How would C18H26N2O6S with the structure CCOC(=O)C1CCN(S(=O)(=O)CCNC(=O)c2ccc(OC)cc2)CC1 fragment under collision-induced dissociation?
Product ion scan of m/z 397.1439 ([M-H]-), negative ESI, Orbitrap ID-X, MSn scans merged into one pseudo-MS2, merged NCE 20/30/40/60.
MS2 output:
41.0031 7 C2HO-
41.9984 13 CNO-
43.0188 50 C2H3O-
45.0344 33 C2H5O-
63.9622 64 O2S-
64.9699 29 HO2S-
108.9959 5
128.0715 5 C6H10NO2-
150.0553 15 C8H8NO2-
156.1022 74 C8H14NO2-
188.0384 13 C7H10NO3S-
220.0640 100 C8H14NO4S-
